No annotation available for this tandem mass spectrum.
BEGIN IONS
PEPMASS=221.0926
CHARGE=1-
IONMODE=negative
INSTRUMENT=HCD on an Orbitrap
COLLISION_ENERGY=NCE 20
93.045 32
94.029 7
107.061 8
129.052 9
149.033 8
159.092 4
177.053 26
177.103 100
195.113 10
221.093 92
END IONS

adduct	[M-H]-
neutral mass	222.1004
precursor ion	C11H13N2O3-
fragments	177.103 C10H13N2O-; 107.061 C6H7N2-; 93.045 C5H5N2-
neutral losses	CO2 (carbon dioxide) to 177.103
formula	C11H14N2O3
rdbe	6
groups	carboxylic acid; alcohol; pyridine; pyrrolidine
smiles	O=C(O)c1ccnc(N2CCCC2CO)c1
